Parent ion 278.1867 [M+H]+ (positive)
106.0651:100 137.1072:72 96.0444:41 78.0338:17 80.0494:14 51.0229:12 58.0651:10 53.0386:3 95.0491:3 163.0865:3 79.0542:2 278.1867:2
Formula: C15H23N3O2
Groups: urea, pyridine
Smiles: CC(c1ccccn1)N(C)C(=O)NCC1CCOCC1
Instrument: Orbitrap ID-X, MSn scans merged into one pseudo-MS2
Collision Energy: stepped or merged NCE 15/20/40/60
